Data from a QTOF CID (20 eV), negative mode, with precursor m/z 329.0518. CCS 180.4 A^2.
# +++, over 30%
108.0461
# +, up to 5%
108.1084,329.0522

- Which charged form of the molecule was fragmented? [M-H]-
- Suggest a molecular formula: C15H11FN4O2S
- Predicted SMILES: O=C(Nc1nc(-c2ccc(F)cc2)ns1)c1cc(C2CC2)on1
- Name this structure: 5-cyclopropyl-N-[3-(4-fluorophenyl)-1,2,4-thiadiazol-5-yl]-1,2-oxazole-3-carboxamide
